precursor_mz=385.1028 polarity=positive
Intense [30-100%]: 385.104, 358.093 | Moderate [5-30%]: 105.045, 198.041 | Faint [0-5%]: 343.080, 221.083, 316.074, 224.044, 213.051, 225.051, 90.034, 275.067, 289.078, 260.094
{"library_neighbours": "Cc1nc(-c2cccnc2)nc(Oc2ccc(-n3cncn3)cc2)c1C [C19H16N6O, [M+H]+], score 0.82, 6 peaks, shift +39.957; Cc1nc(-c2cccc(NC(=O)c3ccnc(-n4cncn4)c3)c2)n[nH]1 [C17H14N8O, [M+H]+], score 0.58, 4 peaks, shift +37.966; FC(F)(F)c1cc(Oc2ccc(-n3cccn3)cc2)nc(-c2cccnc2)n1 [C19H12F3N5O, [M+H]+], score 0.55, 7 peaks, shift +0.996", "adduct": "[M+H]+", "formula": "C18H11F3N6O", "rdbe": "15", "smiles": "FC(F)(F)c1cc(Oc2ccc(-n3cncn3)cc2)nc(-c2cccnc2)n1", "instrument": "Bruker timsTOF Pro 2", "collision_energy": "stepped 20/40/60 eV", "ccs": "186.8"}
